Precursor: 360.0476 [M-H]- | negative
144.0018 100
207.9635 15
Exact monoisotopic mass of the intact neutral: 361.0551
What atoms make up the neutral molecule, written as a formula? C15H17ClFNO4S
The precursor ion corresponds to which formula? C15H16ClFNO4S-
In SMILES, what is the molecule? CCOC(=O)C1=CCCCC1S(=O)(=O)Nc1ccc(F)cc1Cl
Which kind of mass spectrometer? Orbitrap ID-X
Energy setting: 20% (normalized)
